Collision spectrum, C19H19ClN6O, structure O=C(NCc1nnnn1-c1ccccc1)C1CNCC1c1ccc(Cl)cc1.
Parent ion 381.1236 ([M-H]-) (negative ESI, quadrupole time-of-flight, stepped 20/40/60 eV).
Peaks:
117.048 28
172.098 100
320.148 35
338.104 100
338.115 40
381.127 14
CCS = 204.4
